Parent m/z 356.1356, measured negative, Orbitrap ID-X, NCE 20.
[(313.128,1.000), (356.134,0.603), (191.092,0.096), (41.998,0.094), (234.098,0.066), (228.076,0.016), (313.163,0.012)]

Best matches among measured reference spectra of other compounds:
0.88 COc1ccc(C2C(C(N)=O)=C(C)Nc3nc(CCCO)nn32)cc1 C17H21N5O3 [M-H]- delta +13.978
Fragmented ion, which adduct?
[M-H]-
Suggest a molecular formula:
C17H19N5O4
Which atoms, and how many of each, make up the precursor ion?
C17H18N5O4-
Key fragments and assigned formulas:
313.128 C16H17N4O3-, 191.092 C9H11N4O-, 41.998 CNO-
Which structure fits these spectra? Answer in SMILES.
C1(C(N)=O)=C(C)Nc2nc(CCCO)nn2C1c1ccc2c(c1)OCO2
